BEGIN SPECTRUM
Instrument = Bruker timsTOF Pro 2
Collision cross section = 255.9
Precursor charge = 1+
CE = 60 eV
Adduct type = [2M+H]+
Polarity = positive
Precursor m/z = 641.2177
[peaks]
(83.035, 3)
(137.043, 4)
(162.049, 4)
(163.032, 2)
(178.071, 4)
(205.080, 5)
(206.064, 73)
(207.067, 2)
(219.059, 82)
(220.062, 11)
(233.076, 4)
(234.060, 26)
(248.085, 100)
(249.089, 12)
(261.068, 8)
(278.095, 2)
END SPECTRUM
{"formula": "C13H16N6O2S", "fragments": "219.059 C11H11N2OS+; 206.064 C11H12NOS+; 205.080 C11H13N2S+", "smiles": "CC1CCc2c(sc(NC(=O)Cn3cnnn3)c2C(N)=O)C1"}
